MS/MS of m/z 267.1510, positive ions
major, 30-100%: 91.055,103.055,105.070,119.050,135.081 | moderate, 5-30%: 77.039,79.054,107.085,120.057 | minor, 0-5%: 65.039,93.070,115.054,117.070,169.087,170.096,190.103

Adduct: [M+H]+
Candidate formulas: C11H20F2N2O3 (-1.8 ppm), C14H19FN2O2 (+2.5 ppm), C17H18N2O (+6.8 ppm); 12 CHNOPSFCl formulas within 10 ppm
Formula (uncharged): C14H19FN2O2
Exercise: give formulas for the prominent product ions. 135.081 C9H11O+, 105.070 C8H9+, 91.055 C7H7+
What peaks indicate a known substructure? 91.055 = benzyl/tropylium; 77.039 = phenyl
Give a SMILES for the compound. N1(Cc2ccc(COC)cc2)CC(F)CC1C(N)=O
Instrument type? Bruker timsTOF Pro 2
Energy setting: 40 eV
CCS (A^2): 161.8
